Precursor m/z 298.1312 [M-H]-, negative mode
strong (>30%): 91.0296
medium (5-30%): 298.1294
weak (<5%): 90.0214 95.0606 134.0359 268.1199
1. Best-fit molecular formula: C15H17N5O2
2. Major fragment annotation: 91.0296 C5H3N2-
3. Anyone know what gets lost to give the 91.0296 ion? C10H13N3O2
4. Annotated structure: Cc1c(C2OCCC2NC(=O)c2ccc(C#N)[nH]2)cnn1C
5. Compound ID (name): 5-cyano-N-[(2R,3S)-2-(1,5-dimethyl-1H-pyrazol-4-yl)oxolan-3-yl]-1H-pyrrole-2-carboxamide
6. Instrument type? Bruker timsTOF Pro 2
7. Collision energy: 40 eV
8. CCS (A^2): 174.2
